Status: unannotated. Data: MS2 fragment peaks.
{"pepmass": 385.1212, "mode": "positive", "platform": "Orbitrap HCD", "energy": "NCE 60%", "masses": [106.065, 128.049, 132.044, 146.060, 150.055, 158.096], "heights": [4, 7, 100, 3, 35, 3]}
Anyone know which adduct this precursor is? [M+H]+. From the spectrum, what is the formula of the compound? C20H20N2O4S. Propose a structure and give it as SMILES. CCCCN(c1ccccc1C(=O)O)S(=O)(=O)c1cccc2cccnc12.
